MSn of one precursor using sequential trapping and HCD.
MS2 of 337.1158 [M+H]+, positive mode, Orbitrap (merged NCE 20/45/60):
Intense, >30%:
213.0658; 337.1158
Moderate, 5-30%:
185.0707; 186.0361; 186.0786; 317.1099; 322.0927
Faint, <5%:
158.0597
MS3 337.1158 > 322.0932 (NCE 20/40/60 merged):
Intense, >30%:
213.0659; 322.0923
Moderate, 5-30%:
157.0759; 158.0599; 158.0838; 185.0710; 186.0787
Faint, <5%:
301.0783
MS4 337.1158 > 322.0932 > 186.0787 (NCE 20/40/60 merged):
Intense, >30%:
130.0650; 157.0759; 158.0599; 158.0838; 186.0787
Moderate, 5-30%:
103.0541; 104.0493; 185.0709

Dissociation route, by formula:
C17H16F3N2O2+ -(CH3)-> C16H13F3N2O2+ -(C5H3F3O)-> C11H10N2O+
Q: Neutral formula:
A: C17H15F3N2O2
Q: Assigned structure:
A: COc1ccc(-c2cccnc2)cc1NC(=O)C1(C(F)(F)F)CC1
